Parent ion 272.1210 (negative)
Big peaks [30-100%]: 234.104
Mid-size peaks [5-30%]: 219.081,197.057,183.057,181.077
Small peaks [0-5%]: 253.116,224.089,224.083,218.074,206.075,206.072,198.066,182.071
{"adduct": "[M-H]-", "neutral_mass": "273.1277", "formula": "C15H16FN3O", "smiles": "C(=O)(c1cc[nH]n1)N(Cc1ccccc1F)C1CCC1", "instrument": "Bruker timsTOF Pro 2", "collision_energy": "20/40 eV combined", "ccs": "166.2"}
